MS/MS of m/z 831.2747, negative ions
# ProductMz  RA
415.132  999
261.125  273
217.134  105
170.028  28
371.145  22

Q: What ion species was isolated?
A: [2M-H]-
Q: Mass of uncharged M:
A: 416.1406
Q: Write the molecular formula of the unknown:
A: C21H24N2O5S
Q: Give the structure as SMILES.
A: N(C(=O)C1CCN(S(=O)(=O)Cc2ccccc2)CC1)c1ccc(C(=O)O)c(C)c1
Q: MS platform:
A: Bruker timsTOF Pro 2
Q: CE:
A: 20/40/60 eV combined
Q: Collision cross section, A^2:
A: 286.1
